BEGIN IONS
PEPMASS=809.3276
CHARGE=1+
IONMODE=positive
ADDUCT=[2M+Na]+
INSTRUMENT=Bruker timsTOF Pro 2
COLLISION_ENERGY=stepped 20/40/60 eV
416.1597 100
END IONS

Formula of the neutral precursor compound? C22H23N3O4.
